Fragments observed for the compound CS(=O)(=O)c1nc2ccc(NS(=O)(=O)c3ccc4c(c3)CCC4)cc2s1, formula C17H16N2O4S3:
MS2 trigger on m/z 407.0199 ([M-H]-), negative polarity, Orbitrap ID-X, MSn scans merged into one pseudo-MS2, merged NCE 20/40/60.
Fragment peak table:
263.0647 | 100.0 / 148.0100 | 95.7 = C7H4N2S- / 120.9992 | 86.3 = C6H3NS- / 327.0264 | 79.3 = C16H11N2O2S2- / 237.0616 | 63.6 / 329.0420 | 48.1 = C16H13N2O2S2- / 115.0302 | 45.9 / 236.0539 | 45.8 / 407.0198 | 31.9 = C17H15N2O4S3- / 265.0803 | 22.1 / 231.0927 | 19.9 / 149.0178 | 19.4 = C7H5N2S- / 147.0022 | 18.9 = C7H3N2S- / 57.9756 | 18.2 / 81.9757 | 17.5 / 114.0475 | 16.0
